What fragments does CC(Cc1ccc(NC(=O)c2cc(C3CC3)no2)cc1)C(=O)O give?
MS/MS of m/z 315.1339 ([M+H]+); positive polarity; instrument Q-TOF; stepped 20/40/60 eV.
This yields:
up to 5%: 77.039 / 134.097 / 136.040. 5 to 30%: 80.050 / 106.066 / 107.050 / 108.045 / 132.081 / 297.124. over 30%: 241.098 / 269.129.
Collision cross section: 183.6
